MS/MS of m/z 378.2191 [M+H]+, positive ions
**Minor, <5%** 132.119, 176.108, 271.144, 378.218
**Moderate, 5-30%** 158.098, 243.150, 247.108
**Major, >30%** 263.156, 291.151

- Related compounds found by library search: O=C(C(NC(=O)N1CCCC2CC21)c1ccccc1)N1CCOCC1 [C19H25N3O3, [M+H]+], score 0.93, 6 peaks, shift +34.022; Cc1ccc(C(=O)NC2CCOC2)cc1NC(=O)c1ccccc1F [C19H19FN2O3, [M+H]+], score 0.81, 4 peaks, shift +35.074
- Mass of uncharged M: 377.2115
- Which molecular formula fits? C20H28FN3O3
- Interpreted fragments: 291.151 C16H20FN2O2+; 271.144 C16H19N2O2+; 263.156 C15H20FN2O+; 247.108 C13H15N2O3+; 243.150 C15H19N2O+; 158.098 C8H13FNO+
- Predicted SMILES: CC1(F)CCCCN(C(=O)NC(C(=O)N2CCOCC2)c2ccccc2)C1
- Which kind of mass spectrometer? Bruker timsTOF Pro 2
- Collision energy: 20 eV
- Collision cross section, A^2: 189.4
